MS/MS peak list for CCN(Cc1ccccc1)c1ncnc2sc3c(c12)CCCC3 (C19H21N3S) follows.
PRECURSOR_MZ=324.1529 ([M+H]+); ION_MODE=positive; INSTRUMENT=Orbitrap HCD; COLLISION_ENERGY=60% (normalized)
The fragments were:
W, below 5%: 233.098 [C12H15N3S+] / 205.080 / 160.021 [C9H6NS+]
M, 5-30%: 179.064 / 204.059 [C10H10N3S+] / 218.075 [C11H12N3S+]
S, above 30% of base peak: 91.054 [C7H7+] / 232.090 [C12H14N3S+]
